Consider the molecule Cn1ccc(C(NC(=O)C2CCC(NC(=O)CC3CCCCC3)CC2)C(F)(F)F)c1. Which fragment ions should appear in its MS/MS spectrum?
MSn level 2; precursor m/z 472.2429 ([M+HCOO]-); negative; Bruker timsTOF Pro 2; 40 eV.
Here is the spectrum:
strong (>30%): 426.238 [C22H31F3N3O2-] 242.130 [C14H16N3O-]
medium (5-30%): 406.230 [C22H30F2N3O2-] 300.178 124.077 [C7H10NO-] 123.082 [C8H11O-] 105.045 [C6H5N2-]
weak (<5%): 406.247 356.234 [C21H30N3O2-] 262.136 [C14H17FN3O-]
